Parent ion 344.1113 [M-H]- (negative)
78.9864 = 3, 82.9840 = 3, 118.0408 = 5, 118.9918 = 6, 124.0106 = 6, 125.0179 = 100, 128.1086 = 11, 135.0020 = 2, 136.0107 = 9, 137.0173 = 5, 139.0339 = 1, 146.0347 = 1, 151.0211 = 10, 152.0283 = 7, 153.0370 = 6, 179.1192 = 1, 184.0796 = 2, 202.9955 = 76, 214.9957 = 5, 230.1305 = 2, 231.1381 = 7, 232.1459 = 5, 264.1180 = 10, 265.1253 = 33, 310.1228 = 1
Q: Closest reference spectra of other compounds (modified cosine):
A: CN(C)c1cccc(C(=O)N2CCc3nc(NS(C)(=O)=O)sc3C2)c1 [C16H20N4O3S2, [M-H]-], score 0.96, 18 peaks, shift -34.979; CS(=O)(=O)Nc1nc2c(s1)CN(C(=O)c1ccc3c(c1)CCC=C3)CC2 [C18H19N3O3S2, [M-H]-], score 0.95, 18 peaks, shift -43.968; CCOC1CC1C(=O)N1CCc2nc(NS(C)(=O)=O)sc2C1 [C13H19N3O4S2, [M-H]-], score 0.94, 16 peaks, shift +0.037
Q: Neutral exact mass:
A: 345.1181
Q: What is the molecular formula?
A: C14H23N3O3S2
Q: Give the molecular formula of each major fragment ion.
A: 265.1253 C13H19N3OS-, 264.1180 C13H18N3OS-, 202.9955 C6H7N2O2S2-, 128.1086 C7H14NO-, 125.0179 C5H5N2S-
Q: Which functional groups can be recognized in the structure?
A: amide; sulfonamide; thiazole
Q: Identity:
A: N-[5-(2,3,3-trimethylbutanoyl)-4H,5H,6H,7H-[1,3]thiazolo[5,4-c]pyridin-2-yl]methanesulfonamide
Q: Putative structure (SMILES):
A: CC(C(=O)N1CCc2nc(NS(C)(=O)=O)sc2C1)C(C)(C)C
Q: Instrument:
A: Bruker timsTOF Pro 2
Q: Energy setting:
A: 40 eV
Q: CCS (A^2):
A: 188.9
